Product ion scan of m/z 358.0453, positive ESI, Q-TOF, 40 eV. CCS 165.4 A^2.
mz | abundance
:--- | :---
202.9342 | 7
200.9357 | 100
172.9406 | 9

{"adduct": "[M+H]+", "formula": "C15H17BrFNO3", "fragments": "200.9357 C7H3BrFO+, 172.9406 C6H3BrF+", "smiles": "O=C(O)CCC1CCCN(C(=O)c2cc(F)ccc2Br)C1"}
